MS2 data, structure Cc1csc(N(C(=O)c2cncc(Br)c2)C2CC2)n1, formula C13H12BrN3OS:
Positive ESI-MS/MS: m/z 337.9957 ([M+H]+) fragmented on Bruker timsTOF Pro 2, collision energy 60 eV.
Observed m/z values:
             peak_mz    RelativeIntensity           assignment
              76.018                   41               C5H2N+
             126.037                   10
             128.934                    7
             155.945                  100             C5H3BrN+
             183.940                    6            C6H3BrNO+
             185.937                    7
